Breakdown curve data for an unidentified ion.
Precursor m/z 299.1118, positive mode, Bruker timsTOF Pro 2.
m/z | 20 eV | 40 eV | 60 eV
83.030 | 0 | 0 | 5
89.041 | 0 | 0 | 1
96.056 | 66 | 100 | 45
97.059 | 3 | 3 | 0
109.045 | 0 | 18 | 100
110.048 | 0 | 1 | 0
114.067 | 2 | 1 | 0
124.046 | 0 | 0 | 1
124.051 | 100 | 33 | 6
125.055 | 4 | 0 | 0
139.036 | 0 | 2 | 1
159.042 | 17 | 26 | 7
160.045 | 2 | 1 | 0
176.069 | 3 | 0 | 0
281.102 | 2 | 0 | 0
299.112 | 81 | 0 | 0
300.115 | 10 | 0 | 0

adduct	[M+H]+
fragments	159.042 C8H6F3+; 124.051 C5H6N3O+; 96.056 C4H6N3+
formula	C13H13F3N4O
smiles	C(C(=O)NC(c1ccccc1)C(F)(F)F)c1nc(C)n[nH]1
name	2-(3-methyl-1H-1,2,4-triazol-5-yl)-N-(2,2,2-trifluoro-1-phenylethyl)acetamide
